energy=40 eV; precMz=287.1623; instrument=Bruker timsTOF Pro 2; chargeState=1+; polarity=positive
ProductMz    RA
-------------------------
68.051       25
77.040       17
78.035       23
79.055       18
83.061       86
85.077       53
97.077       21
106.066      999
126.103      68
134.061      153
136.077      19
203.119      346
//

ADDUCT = [M+H]+
FORMULA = C14H18N6O
SMILES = NC1CN(C(=O)CCc2ccncc2)CC1n1ccnn1
